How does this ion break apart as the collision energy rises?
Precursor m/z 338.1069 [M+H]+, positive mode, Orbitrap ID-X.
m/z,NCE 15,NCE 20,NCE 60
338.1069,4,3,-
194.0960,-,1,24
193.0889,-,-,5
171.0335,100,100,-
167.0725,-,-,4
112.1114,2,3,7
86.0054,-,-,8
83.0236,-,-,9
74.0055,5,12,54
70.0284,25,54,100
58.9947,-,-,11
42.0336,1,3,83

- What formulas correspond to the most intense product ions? 194.0960 C14H12N+; 171.0335 C5H7N4OS+; 58.9947 C2H3S+
- Neutral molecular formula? C17H15N5OS
- Give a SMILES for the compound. CC(Sc1nnnn1C)C(=O)n1c2ccccc2c2ccccc21
